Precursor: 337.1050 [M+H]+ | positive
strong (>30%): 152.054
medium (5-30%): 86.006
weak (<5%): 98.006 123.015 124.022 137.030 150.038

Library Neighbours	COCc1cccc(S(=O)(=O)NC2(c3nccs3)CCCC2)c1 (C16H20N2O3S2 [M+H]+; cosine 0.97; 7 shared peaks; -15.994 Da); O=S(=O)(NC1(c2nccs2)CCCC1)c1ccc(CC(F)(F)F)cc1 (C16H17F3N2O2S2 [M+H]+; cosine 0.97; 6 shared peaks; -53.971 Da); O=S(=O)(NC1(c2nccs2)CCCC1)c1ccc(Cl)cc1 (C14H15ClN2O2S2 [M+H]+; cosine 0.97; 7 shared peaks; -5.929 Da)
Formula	C16H20N2O2S2
Groups	sulfonamide; benzene ring; thiazole
Smiles	CCc1cccc(S(=O)(=O)NC2(c3nccs3)CCCC2)c1
Instrument	Bruker timsTOF Pro 2
Collision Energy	stepped 20/40/60 eV
Ccs	174.8
